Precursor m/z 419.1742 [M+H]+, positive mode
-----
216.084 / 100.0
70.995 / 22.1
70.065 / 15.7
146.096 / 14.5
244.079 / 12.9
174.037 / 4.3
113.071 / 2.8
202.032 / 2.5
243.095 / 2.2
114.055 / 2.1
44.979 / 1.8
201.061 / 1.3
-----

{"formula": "C20H26N4O4S", "fragments": "244.079 C14H14NOS+, 216.084 C13H14NS+, 174.037 C10H8NS+, 70.065 C4H8N+", "class": "Organic acids and derivatives > Carboxylic acids and derivatives > Amino acids, peptides, and analogues", "groups": "carboxylic acid; amide; urea; benzene ring; thiazole", "smiles": "CC(C)c1ccc(-c2nc(CC(=O)NC(CCCNC(N)=O)C(=O)O)cs2)cc1", "instrument": "Orbitrap ID-X", "collision_energy": "NCE 60"}
